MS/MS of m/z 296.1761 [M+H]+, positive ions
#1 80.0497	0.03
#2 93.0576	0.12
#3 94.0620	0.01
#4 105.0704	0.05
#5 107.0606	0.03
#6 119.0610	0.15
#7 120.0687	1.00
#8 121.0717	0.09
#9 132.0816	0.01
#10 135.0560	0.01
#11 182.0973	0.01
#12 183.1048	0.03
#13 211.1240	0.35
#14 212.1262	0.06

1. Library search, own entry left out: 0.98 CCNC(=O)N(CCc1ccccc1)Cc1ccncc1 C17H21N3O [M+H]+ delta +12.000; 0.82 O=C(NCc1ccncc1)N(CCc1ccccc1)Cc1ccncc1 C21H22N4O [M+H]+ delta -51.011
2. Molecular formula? C18H21N3O
3. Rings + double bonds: 10
4. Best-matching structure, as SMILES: C=CCNC(=O)N(CCc1ccccc1)Cc1ccncc1
5. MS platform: Bruker timsTOF Pro 2
6. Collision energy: 40 eV
7. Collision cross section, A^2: 173.1
